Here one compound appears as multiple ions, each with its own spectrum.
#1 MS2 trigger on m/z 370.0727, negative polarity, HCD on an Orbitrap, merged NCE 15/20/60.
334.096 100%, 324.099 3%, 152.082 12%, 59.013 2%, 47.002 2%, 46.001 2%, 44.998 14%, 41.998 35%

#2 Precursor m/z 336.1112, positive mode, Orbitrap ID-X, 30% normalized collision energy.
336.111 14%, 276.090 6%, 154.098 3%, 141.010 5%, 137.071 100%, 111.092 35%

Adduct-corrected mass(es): 335.1033 from 370.0727 as [M+Cl]-, 335.1039 from 336.1112 as [M+H]+.
1. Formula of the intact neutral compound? C16H18ClN3O3
2. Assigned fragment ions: from the [M+H]+ precursor, 276.090 C14H15ClN3O+, 154.098 C7H12N3O+, 137.071 C7H9N2O+, 111.092 C6H11N2+
3. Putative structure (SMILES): Cc1nn(C)c(C)c1C(=O)NC(CC(=O)O)c1cccc(Cl)c1
